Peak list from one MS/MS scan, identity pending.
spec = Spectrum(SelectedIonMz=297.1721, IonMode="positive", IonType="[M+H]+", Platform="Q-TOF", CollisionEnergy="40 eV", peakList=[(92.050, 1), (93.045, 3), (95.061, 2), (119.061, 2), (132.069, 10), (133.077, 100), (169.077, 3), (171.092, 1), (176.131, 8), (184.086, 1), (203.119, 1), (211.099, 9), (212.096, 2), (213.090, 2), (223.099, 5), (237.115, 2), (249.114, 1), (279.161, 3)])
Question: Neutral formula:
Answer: C17H20N4O
Question: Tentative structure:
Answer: Cc1nccc(C(=O)N2CC(C(C)C)Nc3ccccc32)n1
